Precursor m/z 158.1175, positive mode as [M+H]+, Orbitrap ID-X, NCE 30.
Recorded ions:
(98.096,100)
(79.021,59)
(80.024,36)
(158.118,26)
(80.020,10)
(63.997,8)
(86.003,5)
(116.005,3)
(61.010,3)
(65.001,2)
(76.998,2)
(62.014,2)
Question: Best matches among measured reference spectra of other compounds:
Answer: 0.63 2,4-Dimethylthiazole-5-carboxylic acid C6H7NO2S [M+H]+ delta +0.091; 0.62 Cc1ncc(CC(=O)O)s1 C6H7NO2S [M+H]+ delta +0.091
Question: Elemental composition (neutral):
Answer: C8H15NO2
Question: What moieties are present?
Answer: carboxylic acid; tertiary amine; piperidine
Question: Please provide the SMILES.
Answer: CN1CCCCC1CC(=O)O
